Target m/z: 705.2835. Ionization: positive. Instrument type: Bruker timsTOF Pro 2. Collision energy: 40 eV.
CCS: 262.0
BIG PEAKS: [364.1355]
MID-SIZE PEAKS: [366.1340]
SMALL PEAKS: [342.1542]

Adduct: [2M+Na]+
Formula: C17H24FNO3S
